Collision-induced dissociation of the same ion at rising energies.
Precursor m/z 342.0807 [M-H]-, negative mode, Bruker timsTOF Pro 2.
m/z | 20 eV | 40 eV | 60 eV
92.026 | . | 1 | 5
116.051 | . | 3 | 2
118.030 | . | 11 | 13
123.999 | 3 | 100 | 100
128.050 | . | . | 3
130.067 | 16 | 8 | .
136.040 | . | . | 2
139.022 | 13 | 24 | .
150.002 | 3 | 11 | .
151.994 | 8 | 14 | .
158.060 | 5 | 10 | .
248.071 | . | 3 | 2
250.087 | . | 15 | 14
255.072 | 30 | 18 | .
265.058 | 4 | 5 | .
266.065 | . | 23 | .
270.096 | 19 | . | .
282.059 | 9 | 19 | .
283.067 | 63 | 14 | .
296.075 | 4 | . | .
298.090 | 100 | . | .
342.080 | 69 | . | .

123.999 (C6H4OS-) becomes the base peak at high energy, while 298.090 (C17H16NO2S-) holds that role at low energy.
formula	C18H17NO4S
name	2-(4-methanesulfinylbenzoyl)-1,2,3,4-tetrahydroisoquinoline-3-carboxylic acid
smiles	CS(=O)c1ccc(C(=O)N2Cc3ccccc3CC2C(=O)O)cc1
